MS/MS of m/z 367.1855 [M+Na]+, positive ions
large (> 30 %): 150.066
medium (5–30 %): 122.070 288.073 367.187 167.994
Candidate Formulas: C17H24N6O2 (+0.6 ppm), C12H24F4N6O (+4.4 ppm), C9H29ClN10S (-6.7 ppm), C15H23F3N6 (+7.7 ppm); 37 CHNOPSFCl formulas within 10 ppm
Formula: C17H24N6O2
Smiles: CC(C)c1nc(C2(NC(=O)c3cnc(N(C)C)cn3)CCCC2)no1
Name: 5-(dimethylamino)-N-{1-[5-(propan-2-yl)-1,2,4-oxadiazol-3-yl]cyclopentyl}pyrazine-2-carboxamide
Instrument: Bruker timsTOF Pro 2
Collision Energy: 40 eV
Ccs: 219.4
